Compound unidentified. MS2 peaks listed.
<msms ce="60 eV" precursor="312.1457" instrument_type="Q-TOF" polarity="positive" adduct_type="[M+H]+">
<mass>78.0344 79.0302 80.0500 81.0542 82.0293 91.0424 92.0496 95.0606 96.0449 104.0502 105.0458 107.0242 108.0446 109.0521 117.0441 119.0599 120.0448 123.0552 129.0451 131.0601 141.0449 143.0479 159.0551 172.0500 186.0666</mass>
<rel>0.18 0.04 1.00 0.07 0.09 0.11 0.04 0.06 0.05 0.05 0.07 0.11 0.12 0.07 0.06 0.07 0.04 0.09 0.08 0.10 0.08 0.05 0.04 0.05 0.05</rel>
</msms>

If [M+H]+ is correct, the neutral compound is 312.1457 - 1.0073 = 311.1384 Da.
The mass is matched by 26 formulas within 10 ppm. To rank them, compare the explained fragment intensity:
C16H17N5O2 +0.6 ppm, 97%
C13H18FN5O3 -3.0 ppm, 91%
C14H16F3N5 +8.5 ppm, 91%
Chosen: C16H17N5O2. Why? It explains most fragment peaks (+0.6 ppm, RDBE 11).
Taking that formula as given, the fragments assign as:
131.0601 C8H7N2+, loss of C8H11N3O2
108.0446 C6H6NO+, loss of C10H12N4O
91.0424 C6H5N+, loss of C10H13N4O2
80.0500 C5H6N+, loss of C11H12N4O2
78.0344 C5H4N+, loss of C11H14N4O2
Fragment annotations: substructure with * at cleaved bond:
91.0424 *Cc1ccnc(*)c1
80.0500 *c1ccnc(*)c1
78.0344 *c1ccnc(*)c1
Annotation: Cc1noc2ncnc(NCc3ccnc(OCC4CC4)c3)c12, C16H17N5O2
